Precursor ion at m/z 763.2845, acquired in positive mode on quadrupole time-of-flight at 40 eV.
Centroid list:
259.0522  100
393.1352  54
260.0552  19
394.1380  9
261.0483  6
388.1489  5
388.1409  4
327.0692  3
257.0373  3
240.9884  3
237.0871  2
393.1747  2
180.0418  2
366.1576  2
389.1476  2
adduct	[2M+Na]+
formula	C19H22N4O2S
smiles	CN(C1CCCc2c1cnn2C)S(=O)(=O)Cc1cccc2cccnc12
name	N-methyl-N-(1-methyl-4,5,6,7-tetrahydro-1H-indazol-4-yl)-1-(quinolin-8-yl)methanesulfonamide
